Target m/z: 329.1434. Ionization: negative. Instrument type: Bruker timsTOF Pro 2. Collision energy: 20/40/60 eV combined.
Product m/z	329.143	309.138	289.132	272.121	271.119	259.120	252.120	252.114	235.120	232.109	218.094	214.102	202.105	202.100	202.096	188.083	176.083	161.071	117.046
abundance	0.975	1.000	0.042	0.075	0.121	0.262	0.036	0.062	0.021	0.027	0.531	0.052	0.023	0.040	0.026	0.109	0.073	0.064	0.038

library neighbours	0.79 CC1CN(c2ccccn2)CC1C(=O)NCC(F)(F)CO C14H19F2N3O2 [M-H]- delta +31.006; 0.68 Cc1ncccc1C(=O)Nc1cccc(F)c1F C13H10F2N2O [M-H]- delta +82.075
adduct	[M-H]-
neutral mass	330.1503
formula	C14H20F2N4O3
neutral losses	FH (hydrogen fluoride) to 309.138
groups	amide; lactam; alcohol; imidazole
smiles	CN1C(=O)CCC(C(=O)NCC(F)(F)CO)C1c1nccn1C
